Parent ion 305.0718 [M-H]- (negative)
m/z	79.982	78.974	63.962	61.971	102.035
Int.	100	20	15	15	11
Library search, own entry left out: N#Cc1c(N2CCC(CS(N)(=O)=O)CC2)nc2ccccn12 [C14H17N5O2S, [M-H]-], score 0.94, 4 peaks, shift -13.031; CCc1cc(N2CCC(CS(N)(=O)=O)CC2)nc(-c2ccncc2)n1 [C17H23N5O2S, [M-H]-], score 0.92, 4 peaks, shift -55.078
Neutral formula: C13H14N4O3S
Q: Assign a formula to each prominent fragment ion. 79.982 H2NO2S-; 78.974 HNO2S-; 63.962 O2S-
Identify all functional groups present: amide, sulfonamide, benzene ring, pyrrolidine
Assigned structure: NS(=O)(=O)C1CCN(C(=O)c2cnc3ccccc3n2)C1
Which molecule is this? 1-(quinoxaline-2-carbonyl)pyrrolidine-3-sulfonamide
MS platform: Bruker timsTOF Pro 2
Which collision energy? 60 eV
CCS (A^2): 174.0
